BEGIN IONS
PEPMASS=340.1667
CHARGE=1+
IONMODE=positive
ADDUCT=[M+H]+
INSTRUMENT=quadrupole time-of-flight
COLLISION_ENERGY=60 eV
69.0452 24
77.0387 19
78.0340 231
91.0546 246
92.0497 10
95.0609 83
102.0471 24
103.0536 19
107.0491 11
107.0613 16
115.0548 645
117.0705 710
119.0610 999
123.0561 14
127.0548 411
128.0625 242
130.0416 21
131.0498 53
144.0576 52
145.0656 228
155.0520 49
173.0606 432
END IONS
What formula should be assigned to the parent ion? C19H22N3O3+. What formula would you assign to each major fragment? 173.0606 C11H9O2+; 128.0625 C10H8+; 127.0548 C10H7+; 119.0610 C7H7N2+; 117.0705 C9H9+; 115.0548 C9H7+; 91.0546 C7H7+; 78.0340 C5H4N+. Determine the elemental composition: C19H21N3O3. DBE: 11. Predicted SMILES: CCc1c(C(=O)N2CC(OC)CC2c2ncc[nH]2)oc2ccccc12.
